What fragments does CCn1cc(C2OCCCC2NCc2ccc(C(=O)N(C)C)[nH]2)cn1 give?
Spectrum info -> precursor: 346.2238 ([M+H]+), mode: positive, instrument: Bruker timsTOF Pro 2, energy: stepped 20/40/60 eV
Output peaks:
196.145 100
151.087 40
106.030 21
109.077 10
179.118 10
78.035 7
83.050 5
123.092 5
80.050 3
81.045 3
247.156 2
97.076 2
CCS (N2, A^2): 177.7
